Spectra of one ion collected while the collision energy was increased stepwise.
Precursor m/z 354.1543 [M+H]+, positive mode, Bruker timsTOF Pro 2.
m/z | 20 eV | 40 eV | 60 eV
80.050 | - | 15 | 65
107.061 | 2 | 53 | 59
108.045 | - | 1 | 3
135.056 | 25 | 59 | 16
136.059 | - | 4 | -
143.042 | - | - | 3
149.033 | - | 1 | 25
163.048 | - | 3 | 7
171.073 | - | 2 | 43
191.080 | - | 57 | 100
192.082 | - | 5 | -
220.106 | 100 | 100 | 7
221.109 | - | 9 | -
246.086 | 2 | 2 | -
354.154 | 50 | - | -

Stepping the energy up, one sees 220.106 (C9H13F3N3+) lose its lead to 191.080 (C8H10F3N2+).
Fragment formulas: 220.106 C9H13F3N3+, 191.080 C8H10F3N2+, 171.073 C8H9F2N2+, 149.033 C5H4F3N2+, 135.056 C7H7N2O+, 107.061 C6H7N2+
Neutral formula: C16H18F3N5O
Resolved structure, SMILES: O=C(c1c[nH]nc1C1CC1)N1CCCC(c2ncc(C(F)(F)F)[nH]2)C1
